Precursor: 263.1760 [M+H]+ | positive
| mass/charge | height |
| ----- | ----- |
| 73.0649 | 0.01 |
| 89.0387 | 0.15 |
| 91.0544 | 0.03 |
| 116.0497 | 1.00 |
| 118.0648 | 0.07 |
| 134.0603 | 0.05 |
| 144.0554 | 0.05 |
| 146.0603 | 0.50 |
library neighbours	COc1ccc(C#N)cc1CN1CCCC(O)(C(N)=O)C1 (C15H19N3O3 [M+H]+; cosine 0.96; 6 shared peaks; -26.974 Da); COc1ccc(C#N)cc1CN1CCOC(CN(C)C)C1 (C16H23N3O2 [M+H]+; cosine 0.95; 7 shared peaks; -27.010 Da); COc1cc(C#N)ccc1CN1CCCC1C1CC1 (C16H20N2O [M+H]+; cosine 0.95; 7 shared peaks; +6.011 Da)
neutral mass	262.1681
candidate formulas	C15H22N2O2 (+2.3 ppm), C13H27O3P (-4.0 ppm), C10H23ClN6 (+5.5 ppm), C8H19FN8O (+8.2 ppm); 7 CHNOPSFCl formulas within 10 ppm
formula	C15H22N2O2
fragments	146.0603 C9H8NO+; 144.0554 C10H8O+; 118.0648 C8H8N+; 116.0497 C8H6N+; 89.0387 C7H5+
diagnostic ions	91.0544 = benzyl/tropylium
smiles	CCN(Cc1ccc(C#N)cc1OC)C(C)(C)CO
instrument	Bruker timsTOF Pro 2
collision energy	40 eV
ccs	163.2
